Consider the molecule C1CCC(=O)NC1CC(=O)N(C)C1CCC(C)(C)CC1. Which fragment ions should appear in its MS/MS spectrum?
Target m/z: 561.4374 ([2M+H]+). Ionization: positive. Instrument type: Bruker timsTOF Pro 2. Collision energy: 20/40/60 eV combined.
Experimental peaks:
98.0603 8 [C5H8NO+] | 140.0704 3 [C7H10NO2+] | 142.1592 5 [C9H20N+] | 171.1132 19 [C8H15N2O2+] | 184.1700 4 [C11H22NO+] | 281.2230 100 [C16H29N2O2+] | 561.4400 3
Collision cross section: 247.0
